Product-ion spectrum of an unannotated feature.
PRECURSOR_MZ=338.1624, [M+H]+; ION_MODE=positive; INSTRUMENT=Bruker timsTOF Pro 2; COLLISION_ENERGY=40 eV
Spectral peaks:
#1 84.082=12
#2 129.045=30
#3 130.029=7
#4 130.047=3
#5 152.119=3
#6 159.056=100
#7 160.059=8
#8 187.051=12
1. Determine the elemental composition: C18H19N5O2
2. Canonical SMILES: O=C(Cn1cnc2ccccc2c1=O)N1CCCC(n2cccn2)C1
3. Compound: 3-{2-oxo-2-[3-(1H-pyrazol-1-yl)piperidin-1-yl]ethyl}-3,4-dihydroquinazolin-4-one
